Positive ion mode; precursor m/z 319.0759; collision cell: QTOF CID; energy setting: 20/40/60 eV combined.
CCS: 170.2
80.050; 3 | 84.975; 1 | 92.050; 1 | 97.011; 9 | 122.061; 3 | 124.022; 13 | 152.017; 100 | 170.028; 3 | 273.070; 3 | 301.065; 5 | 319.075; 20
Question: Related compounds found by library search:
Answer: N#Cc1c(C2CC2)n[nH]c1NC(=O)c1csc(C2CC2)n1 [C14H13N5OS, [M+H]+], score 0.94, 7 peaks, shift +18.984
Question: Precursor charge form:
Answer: [M+H]+
Question: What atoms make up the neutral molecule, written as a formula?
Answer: C15H14N2O4S
Question: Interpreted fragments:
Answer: 301.065 C15H13N2O3S+, 152.017 C7H6NOS+, 124.022 C6H6NS+, 122.061 C7H8NO+
Question: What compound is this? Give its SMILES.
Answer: O=C(O)COc1cccc(NC(=O)c2csc(C3CC3)n2)c1
